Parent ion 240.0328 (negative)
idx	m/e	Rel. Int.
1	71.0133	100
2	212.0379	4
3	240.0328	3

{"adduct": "[M-H]-", "formula": "C10H11NO4S", "fragments": "212.0379 C9H10NO3S-, 71.0133 C3H3O2-", "rdbe": "6", "smiles": "O=C(O)C1CCN1S(=O)(=O)c1ccccc1", "instrument": "Orbitrap ID-X", "collision_energy": "NCE 15%"}
